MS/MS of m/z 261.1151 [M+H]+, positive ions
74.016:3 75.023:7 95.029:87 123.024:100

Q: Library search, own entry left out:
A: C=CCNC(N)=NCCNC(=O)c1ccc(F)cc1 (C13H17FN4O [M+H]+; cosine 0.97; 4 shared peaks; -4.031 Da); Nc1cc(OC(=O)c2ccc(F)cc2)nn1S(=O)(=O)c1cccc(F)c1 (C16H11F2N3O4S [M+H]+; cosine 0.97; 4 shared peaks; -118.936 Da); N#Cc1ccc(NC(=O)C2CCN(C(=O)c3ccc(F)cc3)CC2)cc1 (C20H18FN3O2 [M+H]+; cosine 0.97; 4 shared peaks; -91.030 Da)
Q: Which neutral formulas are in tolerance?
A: C15H17ClN2 (-0.8 ppm), C13H13FN4O (+1.9 ppm), C11H18FN2O2P (-4.5 ppm), C7H15F3N4O3 (-6.9 ppm); 19 CHNOPSFCl formulas within 10 ppm
Q: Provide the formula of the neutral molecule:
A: C13H13FN4O
Q: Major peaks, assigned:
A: 123.024 C7H4FO+, 95.029 C6H4F+, 75.023 C6H3+
Q: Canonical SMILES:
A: Cc1nnc(NC(=O)c2cccc(F)c2)n1C1CC1
Q: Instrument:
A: Bruker timsTOF Pro 2
Q: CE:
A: 40 eV
Q: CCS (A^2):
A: 156.4
